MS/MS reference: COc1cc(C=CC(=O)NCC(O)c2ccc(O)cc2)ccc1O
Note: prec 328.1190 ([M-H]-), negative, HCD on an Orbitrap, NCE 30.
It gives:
Tall [over 30%]: 161.024 [C9H5O3-],310.107,295.083. Medium [5 to 30%]: 133.053 [C8H7NO-],149.061 [C9H9O2-],175.040 [C10H7O3-],252.078,135.045 [C8H7O2-],160.040 [C9H6NO2-]. Short [up to 5%]: 134.037 [C8H6O2-],93.035 [C6H5O-],148.053 [C9H8O2-].
